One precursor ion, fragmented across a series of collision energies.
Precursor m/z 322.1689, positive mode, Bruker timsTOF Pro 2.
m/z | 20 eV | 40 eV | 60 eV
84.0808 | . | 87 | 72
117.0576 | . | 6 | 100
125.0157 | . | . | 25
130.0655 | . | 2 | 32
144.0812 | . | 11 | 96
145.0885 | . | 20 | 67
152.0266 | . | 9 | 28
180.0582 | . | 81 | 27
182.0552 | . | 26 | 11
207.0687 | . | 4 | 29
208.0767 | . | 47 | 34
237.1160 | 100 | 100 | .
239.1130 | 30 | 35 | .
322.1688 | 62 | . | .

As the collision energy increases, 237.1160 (C13H18ClN2+) gives way to 117.0576 (C8H7N+) as the dominant ion.
Q: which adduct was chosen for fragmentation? [M+H]+. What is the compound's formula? C17H24ClN3O. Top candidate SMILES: Cc1ccc(Cl)cc1N1CCN(C(C)C(=O)NC2CC2)CC1. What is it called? 2-[4-(5-chloro-2-methylphenyl)piperazin-1-yl]-N-cyclopropylpropanamide.
